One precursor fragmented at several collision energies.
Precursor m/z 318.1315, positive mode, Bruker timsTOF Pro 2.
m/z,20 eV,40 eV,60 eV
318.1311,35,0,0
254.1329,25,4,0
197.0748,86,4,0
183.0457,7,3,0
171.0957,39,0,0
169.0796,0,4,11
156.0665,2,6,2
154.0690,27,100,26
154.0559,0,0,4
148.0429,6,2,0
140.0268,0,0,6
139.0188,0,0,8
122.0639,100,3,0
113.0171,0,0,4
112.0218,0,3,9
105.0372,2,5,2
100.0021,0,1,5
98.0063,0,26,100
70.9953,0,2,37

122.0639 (C4H12NOS+) rules the low-energy spectrum, and 98.0063 (C4H4NS+) rules the high-energy one.
1. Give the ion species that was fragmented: [M+H]+
2. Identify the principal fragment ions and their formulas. 254.1329 C12H20N3OS+; 197.0748 C9H13N2OS+; 171.0957 C8H15N2S+; 169.0796 C8H13N2S+; 154.0690 C8H12NS+; 122.0639 C4H12NOS+; 98.0063 C4H4NS+; 70.9953 C3H3S+
3. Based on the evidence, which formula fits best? C13H23N3O2S2
4. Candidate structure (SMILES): CC(CS(C)=O)NC(=O)NCc1csc(C(C)(C)C)n1
